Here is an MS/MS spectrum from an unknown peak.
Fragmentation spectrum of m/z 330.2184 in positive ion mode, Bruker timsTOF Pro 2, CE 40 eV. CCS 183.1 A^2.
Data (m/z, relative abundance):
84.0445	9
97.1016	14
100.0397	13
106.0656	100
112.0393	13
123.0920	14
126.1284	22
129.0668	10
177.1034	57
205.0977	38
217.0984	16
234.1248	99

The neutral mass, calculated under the [M+H]+ assumption, is 330.2184 - 1.0073 = 329.2111 Da.
Candidates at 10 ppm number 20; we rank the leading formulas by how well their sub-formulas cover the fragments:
C19H27N3O2 +2.4 ppm, 100%
C14H28ClN7 +5.0 ppm, 92%
C12H24FN9O +7.1 ppm, 91%
Under C19H27N3O2, m/z 100.0397 reads as C4H6NO2+; under C14H28ClN7 it has no valid formula.
Note: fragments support C19H27N3O2 best. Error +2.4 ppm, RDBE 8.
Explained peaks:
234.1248 C12H16N3O2+, loss of C7H12
217.0984 C12H13N2O2+, loss of C7H15N
205.0977 C11H13N2O2+, loss of C8H15N
177.1034 C10H13N2O+, loss of C9H15NO
126.1284 C8H16N+, loss of C11H12N2O2
106.0656 C7H8N+, loss of C12H20N2O2
97.1016 C7H13+, loss of C12H15N3O2
Putative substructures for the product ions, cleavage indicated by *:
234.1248 *N1CC(C(=O)NC(C)c2ccncc2)CC1=O
217.0984 *CC(CC(*)=O)C(=O)NC(C)c1ccncc1
205.0977 *C(=O)CC(*)C(=O)NC(C)c1ccncc1
126.1284 *CN(*)C1CCC(C)CC1
Compound: CC1CCC(N2CC(C(=O)NC(C)c3ccncc3)CC2=O)CC1; Formula: C19H27N3O2
